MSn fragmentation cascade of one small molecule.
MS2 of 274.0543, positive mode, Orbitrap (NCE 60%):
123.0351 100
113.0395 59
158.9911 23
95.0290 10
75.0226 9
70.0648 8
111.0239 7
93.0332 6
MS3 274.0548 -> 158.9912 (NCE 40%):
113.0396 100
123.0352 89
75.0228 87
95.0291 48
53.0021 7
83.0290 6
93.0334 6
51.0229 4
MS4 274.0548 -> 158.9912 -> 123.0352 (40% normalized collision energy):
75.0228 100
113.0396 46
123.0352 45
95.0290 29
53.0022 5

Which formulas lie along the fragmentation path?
C11H13FNO4S+ -(C5H9NO2)-> C6H4FO2S+
How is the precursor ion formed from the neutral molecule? [M+H]+. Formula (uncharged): C11H12FNO4S. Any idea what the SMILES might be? O=C(O)C1CCCN1S(=O)(=O)c1ccccc1F.
